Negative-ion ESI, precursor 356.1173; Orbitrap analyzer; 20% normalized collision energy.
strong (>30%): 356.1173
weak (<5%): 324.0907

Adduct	[M-H]-
Neutral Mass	357.1246
Formula	C16H23NO6S
Fragments	324.0907 C15H18NO5S-
Neutral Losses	CH4O (methanol) to 324.0907
Smiles	COC(CS(=O)(=O)Nc1ccc(C(=O)O)cc1C)C1CCOCC1
